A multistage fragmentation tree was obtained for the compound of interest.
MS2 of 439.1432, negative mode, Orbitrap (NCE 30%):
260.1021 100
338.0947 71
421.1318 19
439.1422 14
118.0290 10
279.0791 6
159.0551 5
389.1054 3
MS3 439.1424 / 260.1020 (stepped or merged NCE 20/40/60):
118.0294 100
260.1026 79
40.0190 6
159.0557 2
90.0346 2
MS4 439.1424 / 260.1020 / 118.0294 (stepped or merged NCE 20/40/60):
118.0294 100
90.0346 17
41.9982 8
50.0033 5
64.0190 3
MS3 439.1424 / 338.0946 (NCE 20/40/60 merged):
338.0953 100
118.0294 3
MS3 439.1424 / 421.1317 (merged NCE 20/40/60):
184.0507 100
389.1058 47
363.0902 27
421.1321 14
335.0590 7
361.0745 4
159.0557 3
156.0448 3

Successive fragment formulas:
C22H23N4O4S-, minus H2O gives C22H21N4O3S-
1. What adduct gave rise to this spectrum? [M-H]-
2. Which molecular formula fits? C22H24N4O4S
3. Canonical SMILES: COCCNC(=O)c1c(NC(=O)c2cc(-c3ccccc3O)n[nH]2)sc2c1CCCC2
